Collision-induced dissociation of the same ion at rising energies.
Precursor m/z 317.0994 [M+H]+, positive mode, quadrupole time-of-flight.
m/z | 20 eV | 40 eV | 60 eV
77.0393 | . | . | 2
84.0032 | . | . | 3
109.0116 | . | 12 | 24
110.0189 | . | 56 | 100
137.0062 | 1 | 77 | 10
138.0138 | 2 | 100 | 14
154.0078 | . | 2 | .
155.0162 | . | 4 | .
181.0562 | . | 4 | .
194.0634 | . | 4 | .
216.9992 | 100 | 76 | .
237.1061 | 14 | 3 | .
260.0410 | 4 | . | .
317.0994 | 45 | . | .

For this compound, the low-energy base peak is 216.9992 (C8H9O3S2+) and the high-energy base peak is 110.0189 (C6H6S+).
Neutral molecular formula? C13H20N2O3S2
Canonical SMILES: Cc1sc(C(=O)N2CCNC(C)C2)cc1CS(C)(=O)=O
Name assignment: 1-[4-(methanesulfonylmethyl)-5-methylthiophene-2-carbonyl]-3-methylpiperazine
